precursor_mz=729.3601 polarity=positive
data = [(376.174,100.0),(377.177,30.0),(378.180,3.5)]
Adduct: [2M+Na]+
Neutral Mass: 353.1852
Formula: C19H23N5O2
Precursor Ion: C38H46N10NaO4+
Fragments: 376.174 C19H23N5NaO2+
Instrument: Bruker timsTOF Pro 2
Collision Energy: stepped 20/40/60 eV
Ccs: 262.9
